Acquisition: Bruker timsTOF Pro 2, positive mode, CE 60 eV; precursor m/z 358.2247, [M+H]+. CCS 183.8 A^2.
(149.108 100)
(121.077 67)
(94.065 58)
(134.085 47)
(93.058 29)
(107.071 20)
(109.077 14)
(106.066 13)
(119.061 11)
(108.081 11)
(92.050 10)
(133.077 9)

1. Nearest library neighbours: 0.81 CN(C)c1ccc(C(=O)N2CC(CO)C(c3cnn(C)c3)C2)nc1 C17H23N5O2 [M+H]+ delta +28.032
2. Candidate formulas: C14H30F3N5S (+0.1 ppm), C17H32N3O3P (-2.0 ppm), C19H27N5O2 (+2.7 ppm), C16H31ClF3N3 (+4.4 ppm), C14H27F4N5O (+6.3 ppm); 29 CHNOPSFCl formulas within 10 ppm
3. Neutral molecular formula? C19H27N5O2
4. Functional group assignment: amide, tertiary amine, pyridine, piperidine
5. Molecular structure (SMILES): CCN(C)c1ccc(CN2CCC(C(=O)Nc3cc(C)on3)CC2)cn1
